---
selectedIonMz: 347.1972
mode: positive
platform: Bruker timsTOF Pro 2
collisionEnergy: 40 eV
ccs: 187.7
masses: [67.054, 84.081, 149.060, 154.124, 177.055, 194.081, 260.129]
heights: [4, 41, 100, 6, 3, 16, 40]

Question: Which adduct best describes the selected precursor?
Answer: [M+H]+
Question: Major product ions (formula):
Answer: 260.129 C15H18NO3+; 194.081 C10H12NO3+; 154.124 C9H16NO+; 149.060 C9H9O2+; 84.081 C5H10N+; 67.054 C5H7+
Question: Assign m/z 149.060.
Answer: C9H9O2+
Question: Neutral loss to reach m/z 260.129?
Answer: C4H9NO
Question: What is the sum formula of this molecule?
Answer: C19H26N2O4
Question: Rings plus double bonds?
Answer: 8
Question: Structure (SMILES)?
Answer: O=C(Cc1ccc2c(c1)OCCO2)NC1CCCC1N1CCC(O)C1
